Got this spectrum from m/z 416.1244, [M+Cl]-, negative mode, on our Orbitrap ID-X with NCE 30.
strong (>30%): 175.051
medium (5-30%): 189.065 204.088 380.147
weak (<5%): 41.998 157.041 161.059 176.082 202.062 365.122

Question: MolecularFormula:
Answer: C18H19N7O3
Question: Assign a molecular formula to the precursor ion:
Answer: C18H19ClN7O3-
Question: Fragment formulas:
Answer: 380.147 C18H18N7O3-; 204.088 C9H10N5O-
Question: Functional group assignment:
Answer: amide, methoxy, urea, benzene ring
Question: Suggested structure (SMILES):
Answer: c1c(NC(=O)NCc2cccc(C(N)=O)c2)ccc(OC)c1-n1nnnc1C
